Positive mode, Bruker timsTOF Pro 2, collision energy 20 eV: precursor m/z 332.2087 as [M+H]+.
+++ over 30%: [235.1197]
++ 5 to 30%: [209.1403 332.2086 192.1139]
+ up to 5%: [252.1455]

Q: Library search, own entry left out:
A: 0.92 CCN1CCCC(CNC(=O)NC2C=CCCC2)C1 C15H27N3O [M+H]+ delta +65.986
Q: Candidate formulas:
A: C12H28F3N5S (-1.0 ppm), C17H25N5O2 (+1.8 ppm), C12H25F4N5O (+5.7 ppm), C14H29N5O2S (-8.4 ppm), C14H26F5N3 (-9.9 ppm); 17 CHNOPSFCl formulas within 10 ppm
Q: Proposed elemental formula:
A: C17H25N5O2
Q: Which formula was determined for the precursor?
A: C17H26N5O2+
Q: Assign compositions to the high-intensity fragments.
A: 252.1455 C11H18N5O2+; 235.1197 C11H15N4O2+; 209.1403 C10H17N4O+; 192.1139 C10H14N3O+
Q: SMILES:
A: Cn1ccnc(N2CCCC(NC(=O)NC3C=CCCC3)C2)c1=O
